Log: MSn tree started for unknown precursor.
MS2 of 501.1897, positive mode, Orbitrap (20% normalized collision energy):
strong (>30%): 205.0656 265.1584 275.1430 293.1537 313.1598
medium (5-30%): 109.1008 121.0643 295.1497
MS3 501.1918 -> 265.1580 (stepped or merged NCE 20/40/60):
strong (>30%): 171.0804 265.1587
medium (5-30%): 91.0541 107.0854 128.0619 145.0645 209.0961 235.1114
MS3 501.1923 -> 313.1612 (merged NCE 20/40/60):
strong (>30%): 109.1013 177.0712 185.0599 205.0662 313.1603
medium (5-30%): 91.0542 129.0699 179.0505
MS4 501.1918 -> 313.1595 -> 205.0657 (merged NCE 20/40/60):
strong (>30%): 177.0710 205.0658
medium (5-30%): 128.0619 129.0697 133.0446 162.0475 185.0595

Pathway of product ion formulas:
C25H32F3O5S+ -(C8H9FO2S)-> C17H23F2O3+
C25H32F3O5S+ -(C5H10F2O3S)-> C20H22FO2+ -(C8H12)-> C12H10FO2+
Adduct	[M+H]+
Formula	C25H31F3O5S
Class	Steroid esters
Name	Fluticasone propionate
Smiles	CCC(=O)OC1(C(=O)SCF)C(C)CC2C3CC(F)C4=CC(=O)C=CC4(C)C3(F)C(O)CC21C
